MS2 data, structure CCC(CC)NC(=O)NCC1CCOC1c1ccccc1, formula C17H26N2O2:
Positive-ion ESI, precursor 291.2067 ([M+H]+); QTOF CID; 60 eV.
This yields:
91.055,18 [C7H7+] 102.047,2 [C8H6+] 115.055,17 [C9H7+] 117.070,3 [C9H9+] 127.055,18 [C10H7+] 128.062,100 [C10H8+] 141.071,3 [C11H9+]
CCS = 172.8
